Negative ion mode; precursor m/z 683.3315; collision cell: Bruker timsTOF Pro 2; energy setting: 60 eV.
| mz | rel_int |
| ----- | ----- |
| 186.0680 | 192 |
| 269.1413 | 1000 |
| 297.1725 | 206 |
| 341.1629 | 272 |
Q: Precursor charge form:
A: [2M-H]-
Q: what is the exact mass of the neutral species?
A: 342.1692
Q: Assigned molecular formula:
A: C18H22N4O3
Q: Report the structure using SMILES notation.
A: CCN1CCC(n2nccc2NC(=O)c2cccc(C(=O)O)c2)CC1
Q: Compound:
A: 3-{[1-(1-ethylpiperidin-4-yl)-1H-pyrazol-5-yl]carbamoyl}benzoic acid
